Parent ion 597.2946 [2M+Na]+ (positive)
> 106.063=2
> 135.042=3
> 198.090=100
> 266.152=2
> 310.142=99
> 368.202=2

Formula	C17H21NO3
Fragments	310.142 C17H21NNaO3+, 198.090 C11H13NNaO+
Smiles	Cc1ccccc1C1CC1C(=O)NC(C)(C(=O)O)C1CC1
Name	2-cyclopropyl-2-{[2-(2-methylphenyl)cyclopropyl]formamido}propanoic acid
Instrument	Bruker timsTOF Pro 2
Collision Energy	40 eV
Ccs	249.0
